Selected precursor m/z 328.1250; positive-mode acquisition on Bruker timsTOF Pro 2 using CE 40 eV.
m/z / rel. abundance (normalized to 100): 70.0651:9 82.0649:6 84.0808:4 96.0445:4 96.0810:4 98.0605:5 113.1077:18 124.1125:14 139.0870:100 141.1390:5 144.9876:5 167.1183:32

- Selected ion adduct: [M+H]+
- Neutral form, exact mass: 327.1172
- Write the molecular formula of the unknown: C15H22ClN3OS
- Which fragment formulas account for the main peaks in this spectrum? 167.1183 C9H15N2O+, 139.0870 C7H11N2O+, 113.1077 C6H13N2+
- List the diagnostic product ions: 70.0651 = pyrrolinium (proline/pyrrolidine immonium)
- In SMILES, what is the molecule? C1CCN(C2CCN(C(=O)NCCc3ccc(Cl)s3)C2)C1
